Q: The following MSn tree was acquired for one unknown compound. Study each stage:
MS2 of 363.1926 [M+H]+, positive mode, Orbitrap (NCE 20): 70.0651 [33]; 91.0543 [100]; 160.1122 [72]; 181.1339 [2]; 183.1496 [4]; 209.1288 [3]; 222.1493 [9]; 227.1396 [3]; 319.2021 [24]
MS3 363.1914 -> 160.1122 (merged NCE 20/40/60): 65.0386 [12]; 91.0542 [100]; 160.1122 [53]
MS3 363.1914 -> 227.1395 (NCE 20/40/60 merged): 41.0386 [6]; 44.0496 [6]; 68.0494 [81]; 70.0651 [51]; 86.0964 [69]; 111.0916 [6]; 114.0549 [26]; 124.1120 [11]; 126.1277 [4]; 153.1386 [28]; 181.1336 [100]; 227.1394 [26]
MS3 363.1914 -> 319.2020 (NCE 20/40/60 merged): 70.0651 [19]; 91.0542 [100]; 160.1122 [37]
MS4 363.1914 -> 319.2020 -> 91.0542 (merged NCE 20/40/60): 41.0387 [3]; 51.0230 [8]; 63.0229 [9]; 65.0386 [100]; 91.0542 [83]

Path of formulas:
C19H27N2O5+ -(C8H13NO5)-> C11H14N+
C19H27N2O5+ -(C8H8O2)-> C11H19N2O3+
C19H27N2O5+ -(CO2)-> C18H27N2O3+ -(C11H20N2O3)-> C7H7+
Formula	C19H26N2O5
Smiles	CC(C)CC(NC(=O)C1CCCN1C(=O)OCc1ccccc1)C(=O)O
Name	Prolylleucine
